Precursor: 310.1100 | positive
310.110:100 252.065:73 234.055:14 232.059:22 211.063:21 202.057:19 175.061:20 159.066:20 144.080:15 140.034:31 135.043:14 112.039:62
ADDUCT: [M+H]+
FORMULA: C16H12FN5O
RDBE: 13
SMILES: Cn1nnc2ccc(-c3noc(Cc4cccc(F)c4)n3)cc21
NAME: 6-{5-[(3-FLUOROPHENYL)METHYL]-1,2,4-OXADIAZOL-3-YL}-1-METHYL-1H-1,2,3-BENZOTRIAZOLE
INSTRUMENT: Orbitrap ID-X, MSn scans merged into one pseudo-MS2
COLLISION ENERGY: NCE 20/40/45/60 merged
